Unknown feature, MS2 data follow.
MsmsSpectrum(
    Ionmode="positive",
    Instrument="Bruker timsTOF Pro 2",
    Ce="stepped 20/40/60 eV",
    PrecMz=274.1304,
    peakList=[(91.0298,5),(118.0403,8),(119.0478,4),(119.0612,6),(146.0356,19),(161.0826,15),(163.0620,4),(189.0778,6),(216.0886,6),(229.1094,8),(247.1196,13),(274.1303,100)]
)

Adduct [M+H]+ -> M = 274.1304 - 1.0073 = 273.1231 Da
Mass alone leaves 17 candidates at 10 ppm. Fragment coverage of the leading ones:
C13H15N5O2 +2.0 ppm, 100%
C10H16FN5O3 -2.2 ppm, 38%
C13H23NOS2 +3.7 ppm, 39%
C8H16ClN9 +5.1 ppm, 67%
Result: C13H15N5O2 explains the most MS/MS signal at +2.0 ppm, RDBE 9.
Diagnostic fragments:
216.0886 C10H10N5O+, loss of C3H6O
119.0612 C7H7N2+, loss of C6H9N3O2
91.0298 C5H3N2+, loss of C8H13N3O2
With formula C13H15N5O2, the structure that explains the spectrum is CC1(O)CC(NC(=O)c2ccnc(-n3cncn3)c2)C1.
